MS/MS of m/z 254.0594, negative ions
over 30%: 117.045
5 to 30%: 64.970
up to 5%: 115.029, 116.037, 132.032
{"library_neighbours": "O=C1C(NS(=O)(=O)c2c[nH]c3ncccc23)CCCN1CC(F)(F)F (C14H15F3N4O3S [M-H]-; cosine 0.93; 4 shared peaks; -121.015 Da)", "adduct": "[M-H]-", "candidate_formulas": "C7H11F2N3O5 (0.0 ppm), C8H15FNO5P (-2.0 ppm), C10H13N3O3S (-4.3 ppm); 11 CHNOPSFCl formulas within 5 ppm", "formula": "C10H13N3O3S", "fragments": "117.045 C7H5N2-; 116.037 C7H4N2-; 64.970 HO2S-", "rdbe": "6", "smiles": "CC(O)CNS(=O)(=O)c1c[nH]c2ncccc12", "instrument": "Orbitrap ID-X", "collision_energy": "60% (normalized)"}
